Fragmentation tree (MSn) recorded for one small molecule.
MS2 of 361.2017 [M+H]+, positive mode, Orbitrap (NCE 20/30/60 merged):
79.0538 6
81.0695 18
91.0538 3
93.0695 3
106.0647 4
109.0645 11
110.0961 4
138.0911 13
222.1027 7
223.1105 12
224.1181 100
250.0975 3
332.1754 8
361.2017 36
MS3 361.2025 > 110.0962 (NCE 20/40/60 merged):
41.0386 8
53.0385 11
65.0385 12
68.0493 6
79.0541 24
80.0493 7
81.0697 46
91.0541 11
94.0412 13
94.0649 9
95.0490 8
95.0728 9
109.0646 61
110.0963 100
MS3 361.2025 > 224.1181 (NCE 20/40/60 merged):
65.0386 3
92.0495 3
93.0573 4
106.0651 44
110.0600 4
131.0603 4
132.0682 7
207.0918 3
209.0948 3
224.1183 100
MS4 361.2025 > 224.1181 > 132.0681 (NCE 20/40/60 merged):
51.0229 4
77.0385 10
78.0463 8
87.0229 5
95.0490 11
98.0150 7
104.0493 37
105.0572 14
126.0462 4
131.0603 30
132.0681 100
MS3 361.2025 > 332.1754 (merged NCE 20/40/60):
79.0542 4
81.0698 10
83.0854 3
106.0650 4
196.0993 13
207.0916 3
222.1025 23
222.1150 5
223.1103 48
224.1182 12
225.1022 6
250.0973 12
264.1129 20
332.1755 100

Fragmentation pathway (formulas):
C22H25N4O+ -(C15H13N3O)-> C7H12N+
C22H25N4O+ -(C8H11NO)-> C14H14N3+ -(C6H6N)-> C8H8N2+
C22H25N4O+ -(CH3N)-> C21H22N3O+
Question: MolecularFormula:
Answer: C22H24N4O
Question: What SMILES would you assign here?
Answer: Cc1cccn2cc(-c3ccc(NC(=O)C4CC45CCNCC5)cc3)nc12
